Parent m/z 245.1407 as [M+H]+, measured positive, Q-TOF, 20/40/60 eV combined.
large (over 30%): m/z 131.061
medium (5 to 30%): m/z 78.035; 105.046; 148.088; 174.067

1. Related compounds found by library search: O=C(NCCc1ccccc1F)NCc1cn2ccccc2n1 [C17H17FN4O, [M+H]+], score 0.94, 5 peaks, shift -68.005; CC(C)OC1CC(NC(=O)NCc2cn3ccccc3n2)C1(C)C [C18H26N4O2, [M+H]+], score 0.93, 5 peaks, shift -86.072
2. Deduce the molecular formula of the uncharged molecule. C13H16N4O
3. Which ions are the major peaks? 174.067 C9H8N3O+, 148.088 C8H10N3+, 131.061 C8H7N2+, 78.035 C5H4N+
4. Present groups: urea, pyridine, imidazole
5. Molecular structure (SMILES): C=C(C)CNC(=O)NCc1cn2ccccc2n1
